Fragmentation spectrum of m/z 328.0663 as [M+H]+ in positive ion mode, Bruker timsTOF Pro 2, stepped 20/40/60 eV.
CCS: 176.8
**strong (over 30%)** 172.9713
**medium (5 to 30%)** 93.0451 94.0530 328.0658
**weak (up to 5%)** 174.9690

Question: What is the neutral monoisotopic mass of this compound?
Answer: 327.0582
Question: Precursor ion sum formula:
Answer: C13H19BrN3O2+
Question: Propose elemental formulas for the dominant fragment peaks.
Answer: 172.9713 C5H6BrN2+; 94.0530 C5H6N2+; 93.0451 C5H5N2+
Question: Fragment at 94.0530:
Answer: C5H6N2+
Question: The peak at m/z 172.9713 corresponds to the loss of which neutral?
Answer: C8H13NO2
Question: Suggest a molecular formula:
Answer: C13H18BrN3O2
Question: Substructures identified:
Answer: urea; pyridine; aryl bromide
Question: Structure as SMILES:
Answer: CC1(C)CC(NC(=O)Nc2ccncc2Br)CCO1
